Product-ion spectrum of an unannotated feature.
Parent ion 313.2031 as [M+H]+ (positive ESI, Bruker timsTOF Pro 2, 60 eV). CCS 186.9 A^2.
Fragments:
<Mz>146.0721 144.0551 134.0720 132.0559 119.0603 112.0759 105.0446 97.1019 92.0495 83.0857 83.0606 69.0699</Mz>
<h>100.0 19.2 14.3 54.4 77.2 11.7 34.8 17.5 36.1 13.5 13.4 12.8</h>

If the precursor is [M+H]+, then M = 313.2031 - 1.0073 = 312.1958 Da.
19 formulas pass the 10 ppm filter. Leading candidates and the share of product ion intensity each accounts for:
C15H25FN4O2 -1.1 ppm, 57%
C18H24N4O +2.6 ppm, 100%
C16H29N2O2P -2.7 ppm, 95%
C11H21FN10 +7.5 ppm, 95%
C15H28N4OS -8.2 ppm, 57%
Since C18H24N4O explains more fragment intensity than any rival, it was chosen (+2.6 ppm, RDBE 9).
Peak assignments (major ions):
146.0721 C8H8N3+, loss of C10H17NO
144.0551 C8H6N3+, loss of C10H19NO
132.0559 C7H6N3+, loss of C11H19NO
119.0603 C7H7N2+, loss of C11H18N2O
105.0446 C6H5N2+, loss of C12H20N2O
97.1019 C7H13+, loss of C11H12N4O
92.0495 C6H6N+, loss of C12H19N3O
Likely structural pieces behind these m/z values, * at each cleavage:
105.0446 *c1ccc(C#N)nc1
97.1019 *CC1CCCCC1
Pretty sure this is N#Cc1ccc(N2CCN(C(=O)CC3CCCCC3)CC2)cn1 - formula checks out as C18H24N4O.
